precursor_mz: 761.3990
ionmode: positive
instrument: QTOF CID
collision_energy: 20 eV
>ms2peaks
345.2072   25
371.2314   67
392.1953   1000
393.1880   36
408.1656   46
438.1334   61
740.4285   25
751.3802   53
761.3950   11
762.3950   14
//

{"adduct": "[2M+Na]+", "neutral_mass": "369.2052", "formula": "C21H27N3O3", "fragments": "392.1953 C21H27N3NaO3+"}
